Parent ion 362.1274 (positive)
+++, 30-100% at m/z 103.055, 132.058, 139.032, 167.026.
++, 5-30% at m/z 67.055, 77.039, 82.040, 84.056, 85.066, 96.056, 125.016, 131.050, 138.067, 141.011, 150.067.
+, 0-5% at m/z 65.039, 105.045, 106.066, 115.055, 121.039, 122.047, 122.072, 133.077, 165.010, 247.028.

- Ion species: [M+H]+
- Neutral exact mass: 361.1193
- Candidate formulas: C18H20ClN3O3 (+2.2 ppm), C11H17ClFN9O2 (+6.5 ppm), C12H27NO7S2 (-7.7 ppm); 89 CHNOPSFCl formulas within 10 ppm
- Elemental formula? C18H20ClN3O3
- Structural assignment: O=C(Nc1cnn(CC2CCCO2)c1)C1COc2ccc(Cl)cc2C1
- Proposed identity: 6-chloro-N-{1-[(oxolan-2-yl)methyl]-1H-pyrazol-4-yl}-3,4-dihydro-2H-1-benzopyran-3-carboxamide
- Instrument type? Bruker timsTOF Pro 2
- Collision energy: 60 eV
- CCS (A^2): 191.7
